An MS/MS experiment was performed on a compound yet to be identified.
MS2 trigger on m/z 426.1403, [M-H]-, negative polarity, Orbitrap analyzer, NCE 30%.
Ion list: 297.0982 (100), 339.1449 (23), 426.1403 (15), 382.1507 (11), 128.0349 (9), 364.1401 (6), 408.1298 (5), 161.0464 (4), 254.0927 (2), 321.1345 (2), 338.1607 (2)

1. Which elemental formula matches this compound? C20H21N5O6
2. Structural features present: carboxylic acid; amide; aniline nitrogen; benzene ring; pyrimidine
3. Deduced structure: Nc1nc(=O)c2c(CCc3ccc(C(=O)NC(CCC(=O)O)C(=O)O)cc3)c[nH]c2[nH]1
